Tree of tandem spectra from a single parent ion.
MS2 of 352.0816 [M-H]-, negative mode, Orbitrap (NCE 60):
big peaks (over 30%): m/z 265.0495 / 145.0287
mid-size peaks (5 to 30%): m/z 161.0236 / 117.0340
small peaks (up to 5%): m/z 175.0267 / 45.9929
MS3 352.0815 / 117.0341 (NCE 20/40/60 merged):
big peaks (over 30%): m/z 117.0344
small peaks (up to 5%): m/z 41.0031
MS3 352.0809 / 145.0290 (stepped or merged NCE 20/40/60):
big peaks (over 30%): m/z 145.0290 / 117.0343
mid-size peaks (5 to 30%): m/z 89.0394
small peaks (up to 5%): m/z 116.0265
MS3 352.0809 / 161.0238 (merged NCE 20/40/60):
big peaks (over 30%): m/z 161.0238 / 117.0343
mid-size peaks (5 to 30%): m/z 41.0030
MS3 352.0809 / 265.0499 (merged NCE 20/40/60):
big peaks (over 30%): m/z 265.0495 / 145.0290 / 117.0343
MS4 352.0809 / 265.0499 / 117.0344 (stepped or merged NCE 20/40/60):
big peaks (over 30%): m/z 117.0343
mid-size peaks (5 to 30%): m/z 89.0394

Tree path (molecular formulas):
C19H14NO6-, minus C11H9NO5 gives C8H5O-
C19H14NO6-, minus C10H9NO4 gives C9H5O2-
C19H14NO6-, minus C10H9NO3 gives C9H5O3-
C19H14NO6-, minus C3H5NO2 gives C16H9O4-, minus C8H4O3 gives C8H5O-
Formula: C19H15NO6
Class: Phenylpropanoids and polyketides > Coumarins and derivatives > Hydroxycoumarins
Name: Acenocoumarol
Smiles: c1ccc2c(O)c(C(CC(C)=O)c3ccc([N+](=O)[O-])cc3)c(=O)oc2c1
